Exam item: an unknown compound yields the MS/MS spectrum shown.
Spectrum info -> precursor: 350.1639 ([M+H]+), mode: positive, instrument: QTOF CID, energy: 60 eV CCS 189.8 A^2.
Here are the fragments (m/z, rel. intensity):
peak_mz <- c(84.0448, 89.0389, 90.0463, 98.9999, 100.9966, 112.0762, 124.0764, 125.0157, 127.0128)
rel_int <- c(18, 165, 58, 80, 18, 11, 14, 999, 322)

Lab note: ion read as [M+H]+, so M = 350.1639 - 1.0073 = 349.1566 Da.
Elemental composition C18H24ClN3O2 (+2.6 ppm, RDBE 8), picked from 52 formulas within 10 ppm.
Main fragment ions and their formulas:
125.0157 C7H6Cl+, loss of C11H19N3O2; chlorobenzyl
90.0463 C7H6+, loss of C11H19ClN3O2
89.0389 C7H5+, loss of C11H20ClN3O2
Give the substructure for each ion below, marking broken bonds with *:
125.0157 *Cc1ccccc1Cl
90.0463 *Cc1ccccc1*
89.0389 *Cc1ccccc1*
The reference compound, CCN1CC(C(=O)N2CCN(Cc3ccccc3Cl)CC2)CC1=O, has the formula C18H24ClN3O2.
